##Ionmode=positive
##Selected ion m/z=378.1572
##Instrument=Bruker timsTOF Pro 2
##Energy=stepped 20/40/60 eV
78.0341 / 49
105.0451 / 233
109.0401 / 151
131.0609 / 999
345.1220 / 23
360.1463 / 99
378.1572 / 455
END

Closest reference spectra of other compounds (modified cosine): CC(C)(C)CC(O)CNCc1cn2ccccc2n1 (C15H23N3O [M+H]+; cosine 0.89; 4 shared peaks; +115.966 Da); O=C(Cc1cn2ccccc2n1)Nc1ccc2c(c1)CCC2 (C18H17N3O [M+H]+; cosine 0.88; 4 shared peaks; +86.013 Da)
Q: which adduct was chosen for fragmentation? [M+H]+
What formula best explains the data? C20H19N5O3
Q: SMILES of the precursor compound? c1ccn2cc(COc3cc(NC(=O)c4cnn(C)c4)ccc3OC)nc2c1
